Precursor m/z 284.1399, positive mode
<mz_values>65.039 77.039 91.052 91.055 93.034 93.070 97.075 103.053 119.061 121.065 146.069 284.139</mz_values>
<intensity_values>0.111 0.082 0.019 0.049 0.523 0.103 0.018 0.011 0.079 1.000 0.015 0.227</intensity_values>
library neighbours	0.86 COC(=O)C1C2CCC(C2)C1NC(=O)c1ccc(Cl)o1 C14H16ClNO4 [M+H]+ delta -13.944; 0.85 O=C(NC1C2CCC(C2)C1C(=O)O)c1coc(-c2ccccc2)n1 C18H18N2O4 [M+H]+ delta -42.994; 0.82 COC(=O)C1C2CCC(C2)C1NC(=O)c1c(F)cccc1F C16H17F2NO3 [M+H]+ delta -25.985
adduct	[M+H-H2O]+
candidate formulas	C16H19N3O3 (+1.8 ppm), C13H23ClF3NO (+3.9 ppm), C11H25F2N3S2 (-8.7 ppm); 31 CHNOPSFCl formulas within 10 ppm
formula	C16H19N3O3
fragments	121.065 C8H9O+; 93.034 C6H5O+; 65.039 C5H5+
groups	carboxylic acid, amide, pyrimidine
smiles	O=C(NC1C2CCC(C2)C1C(=O)O)c1ccnc(C2CC2)n1
instrument	Bruker timsTOF Pro 2
collision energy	20/40/60 eV combined
ccs	167.5
